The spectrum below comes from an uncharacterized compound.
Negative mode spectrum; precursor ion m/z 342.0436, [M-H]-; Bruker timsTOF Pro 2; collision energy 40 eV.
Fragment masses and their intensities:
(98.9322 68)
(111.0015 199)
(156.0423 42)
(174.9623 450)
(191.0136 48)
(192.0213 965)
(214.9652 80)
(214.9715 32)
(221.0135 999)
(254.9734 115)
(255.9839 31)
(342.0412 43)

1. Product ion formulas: 254.9734 C8H4ClN4O2S-, 221.0135 C8H5N4O2S-, 174.9623 C6H4ClO2S-, 111.0015 C6H4Cl-
2. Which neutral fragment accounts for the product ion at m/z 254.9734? C4H9NO
3. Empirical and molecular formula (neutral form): C12H14ClN5O3S
4. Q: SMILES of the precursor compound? CN(C)C(=O)Cn1cnc(NS(=O)(=O)c2ccccc2Cl)n1
